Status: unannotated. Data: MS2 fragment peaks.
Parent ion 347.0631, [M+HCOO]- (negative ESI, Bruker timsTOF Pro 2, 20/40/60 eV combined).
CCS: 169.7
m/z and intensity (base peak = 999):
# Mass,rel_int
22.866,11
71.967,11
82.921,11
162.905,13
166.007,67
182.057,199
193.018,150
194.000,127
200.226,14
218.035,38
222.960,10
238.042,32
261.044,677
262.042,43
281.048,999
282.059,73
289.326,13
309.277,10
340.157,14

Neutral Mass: 302.0634
Precursor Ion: C14H14ClF2N2O4-
Fragments: 281.048 C13H11ClFN2O2-; 261.044 C13H10ClN2O2-; 238.042 C12H10ClFNO-; 166.007 C8H5ClNO-
Formula: C13H13ClF2N2O2
Rdbe: 7
Groups: amide; benzene ring; pyrrolidine; aryl fluoride; aryl chloride
Smiles: Cc1ccc(C(=O)N2CC(F)CC2C(N)=O)c(F)c1Cl
